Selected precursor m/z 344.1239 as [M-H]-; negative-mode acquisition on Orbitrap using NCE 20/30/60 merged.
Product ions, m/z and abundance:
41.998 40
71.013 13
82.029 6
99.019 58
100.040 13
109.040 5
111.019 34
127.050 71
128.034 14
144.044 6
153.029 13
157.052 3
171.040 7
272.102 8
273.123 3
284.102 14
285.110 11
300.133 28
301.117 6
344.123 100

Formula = C17H19N3O5
Smiles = COc1ccc2[nH]cc(CCN3C(=O)NC(CCC(=O)O)C3=O)c2c1
